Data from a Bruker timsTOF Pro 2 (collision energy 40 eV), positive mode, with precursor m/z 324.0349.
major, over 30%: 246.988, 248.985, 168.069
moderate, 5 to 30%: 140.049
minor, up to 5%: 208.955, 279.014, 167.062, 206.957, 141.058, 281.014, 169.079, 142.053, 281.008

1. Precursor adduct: [M+H]+
2. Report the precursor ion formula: C13H15BrN3O2+
3. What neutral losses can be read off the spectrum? CH3NO (formamide (or NH3 + CO)) to 279.014
4. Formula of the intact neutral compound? C13H14BrN3O2
5. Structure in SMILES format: COC1CC(C(N)=O)N(c2ccc(C#N)cc2Br)C1
